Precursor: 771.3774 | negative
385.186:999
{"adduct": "[2M-H]-", "neutral_mass": "386.1930", "formula": "C18H25F3N4O2", "precursor_ion": "C36H49F6N8O4-", "instrument": "Bruker timsTOF Pro 2", "collision_energy": "20 eV", "ccs": "268.8"}
